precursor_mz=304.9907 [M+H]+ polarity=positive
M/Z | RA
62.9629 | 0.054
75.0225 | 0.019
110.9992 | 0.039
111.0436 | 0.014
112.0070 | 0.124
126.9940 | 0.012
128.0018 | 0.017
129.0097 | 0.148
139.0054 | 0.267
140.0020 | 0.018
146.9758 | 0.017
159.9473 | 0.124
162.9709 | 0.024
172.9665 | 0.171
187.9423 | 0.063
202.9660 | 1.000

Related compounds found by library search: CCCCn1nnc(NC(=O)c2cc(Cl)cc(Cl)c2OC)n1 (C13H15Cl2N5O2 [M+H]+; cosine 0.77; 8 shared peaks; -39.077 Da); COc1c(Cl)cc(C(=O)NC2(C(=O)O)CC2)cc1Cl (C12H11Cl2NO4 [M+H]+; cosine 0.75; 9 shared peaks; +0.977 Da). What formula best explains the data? C11H10Cl2N2O2S. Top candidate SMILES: COc1c(Cl)cc(C(=O)NC2=NCCS2)cc1Cl. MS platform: Orbitrap ID-X. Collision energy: 60% (normalized).
